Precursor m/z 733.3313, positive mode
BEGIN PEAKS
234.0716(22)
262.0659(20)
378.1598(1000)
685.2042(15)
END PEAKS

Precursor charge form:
[2M+Na]+
What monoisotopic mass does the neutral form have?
355.1707
From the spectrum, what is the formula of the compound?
C17H23F2N3O3
Formula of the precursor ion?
C34H46F4N6NaO6+
MS2 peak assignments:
378.1598 C17H23F2N3NaO3+
RDBE:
7
Elucidated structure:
CC(C)C(NC(=O)c1c(F)cccc1F)C(=O)NCCC(=O)N(C)C
Instrument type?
Bruker timsTOF Pro 2
CE:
60 eV
CCS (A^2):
251.8
